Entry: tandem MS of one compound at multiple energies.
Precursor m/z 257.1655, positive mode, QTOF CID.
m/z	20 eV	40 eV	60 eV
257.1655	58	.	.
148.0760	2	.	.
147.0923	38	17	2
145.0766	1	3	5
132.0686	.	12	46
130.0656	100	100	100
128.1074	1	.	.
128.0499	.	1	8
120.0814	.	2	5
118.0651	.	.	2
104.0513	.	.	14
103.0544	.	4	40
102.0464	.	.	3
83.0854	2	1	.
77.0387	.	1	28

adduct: [M+H]+
fragments: 147.0923 C9H11N2+, 132.0686 C8H8N2+, 130.0656 C9H8N+, 77.0387 C6H5+
formula: C16H20N2O
smiles: Cc1[nH]c2ccccc2c1NC(=O)CCC1(C)CC1
